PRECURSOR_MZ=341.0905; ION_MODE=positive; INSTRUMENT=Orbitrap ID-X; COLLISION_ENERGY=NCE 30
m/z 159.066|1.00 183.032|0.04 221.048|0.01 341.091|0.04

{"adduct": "[M+H]+", "neutral_mass": "340.0839", "candidate_formulas": "C9H20F3N2O4PS (-0.4 ppm), C15H17ClN2O5 (+1.8 ppm), C16H13ClN6O (-2.1 ppm); 54 CHNOPSFCl formulas within 5 ppm", "formula": "C16H13ClN6O", "fragments": "183.032 C8H8ClN2O+; 159.066 C8H7N4+", "smiles": "o1c(N(C)C2CN(c3nccnc3C#N)C2)nc2cc(Cl)ccc12"}
